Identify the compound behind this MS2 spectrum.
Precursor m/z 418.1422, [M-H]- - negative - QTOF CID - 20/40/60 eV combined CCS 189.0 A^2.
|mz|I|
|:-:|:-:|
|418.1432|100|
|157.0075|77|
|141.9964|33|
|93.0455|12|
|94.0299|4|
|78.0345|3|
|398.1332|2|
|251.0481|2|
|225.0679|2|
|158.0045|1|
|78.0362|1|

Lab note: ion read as [M-H]-, so M = 418.1422 + 1.0073 = 419.1495 Da.
formula_candidates=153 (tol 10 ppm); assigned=C18H24F3N3O3S; error=+1.0 ppm; rdbe=7
Taking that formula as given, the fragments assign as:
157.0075 C5H5N2O2S-, loss of C13H18F3NO
141.9964 C5H4NO2S-, loss of C13H19F3N2O
94.0299 C5H4NO-, loss of C13H19F3N2O2S
Substructure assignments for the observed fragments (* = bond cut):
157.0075 *N(*)S(=O)(=O)c1cccnc1
141.9964 *S(=O)(=O)c1cccnc1
Note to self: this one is O=C(NC1CCC(C(F)(F)F)CC1)C1CCN(S(=O)(=O)c2cccnc2)CC1, C18H24F3N3O3S.
